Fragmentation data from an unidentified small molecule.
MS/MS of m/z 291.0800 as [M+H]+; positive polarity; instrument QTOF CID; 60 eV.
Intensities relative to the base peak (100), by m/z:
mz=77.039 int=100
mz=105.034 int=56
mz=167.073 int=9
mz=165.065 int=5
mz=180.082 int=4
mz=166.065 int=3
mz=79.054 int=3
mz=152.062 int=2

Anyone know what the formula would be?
C14H14N2O3S
Enter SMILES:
Cc1ccc(NC(=O)c2ccccc2)cc1S(N)(=O)=O
